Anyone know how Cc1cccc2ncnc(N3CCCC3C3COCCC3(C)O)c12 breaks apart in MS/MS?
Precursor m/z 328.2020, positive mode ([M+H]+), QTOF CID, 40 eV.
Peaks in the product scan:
m/z,rel. int.
328.2025,372
310.1923,125
240.1498,207
230.1293,189
172.0874,999
160.0874,433
145.0764,110
81.0701,125
79.0545,87
